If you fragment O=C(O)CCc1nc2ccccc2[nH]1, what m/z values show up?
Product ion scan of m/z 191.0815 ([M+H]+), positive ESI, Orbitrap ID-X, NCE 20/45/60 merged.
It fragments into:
131.0603 [1000] (C8H7N2+), 173.0711 [748] (C10H9N2O+), 191.0815 [741] (C10H11N2O2+), 145.0761 [356] (C9H9N2+), 92.0492 [150], 104.0492 [100], 132.0680 [59] (C8H8N2+), 65.0384 [26]
